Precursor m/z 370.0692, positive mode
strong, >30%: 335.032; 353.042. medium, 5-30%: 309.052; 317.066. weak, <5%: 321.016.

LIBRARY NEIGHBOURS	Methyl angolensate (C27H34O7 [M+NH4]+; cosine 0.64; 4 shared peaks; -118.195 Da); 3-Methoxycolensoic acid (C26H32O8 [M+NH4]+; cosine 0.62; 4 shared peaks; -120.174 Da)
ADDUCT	[M+NH4]+
FORMULA	C16H13ClO7
CLASS	Phenylpropanoids and polyketides / Isocoumarins and derivatives
NP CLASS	Shikimates and Phenylpropanoids > Coumarins > Isocoumarins
NAME	(1R)-2-chloro-1,7-dihydroxy-3,9-dimethoxy-1-methylbenzo[c]chromene-4,6-dione
SMILES	COC1=C(Cl)C(C)(O)c2c(oc(=O)c3c(O)cc(OC)cc23)C1=O
REPORTED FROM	Rhizopycnis vagum
INSTRUMENT	Orbitrap ID-X
COLLISION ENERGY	NCE 15%
